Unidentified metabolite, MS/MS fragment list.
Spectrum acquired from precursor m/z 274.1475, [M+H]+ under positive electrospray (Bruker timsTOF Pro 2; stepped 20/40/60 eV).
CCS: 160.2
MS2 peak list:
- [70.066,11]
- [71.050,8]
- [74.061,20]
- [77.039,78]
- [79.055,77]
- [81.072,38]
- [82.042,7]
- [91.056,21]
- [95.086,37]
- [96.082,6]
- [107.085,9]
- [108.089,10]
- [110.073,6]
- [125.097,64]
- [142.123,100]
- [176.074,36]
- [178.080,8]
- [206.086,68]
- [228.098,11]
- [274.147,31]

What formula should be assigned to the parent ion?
C13H24NO3S+
State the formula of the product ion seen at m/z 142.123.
C8H16NO+
Suggest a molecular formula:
C13H23NO3S
Top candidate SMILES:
O=S(=O)(CC1CCC1)NC1CCOC2(CCC2)C1
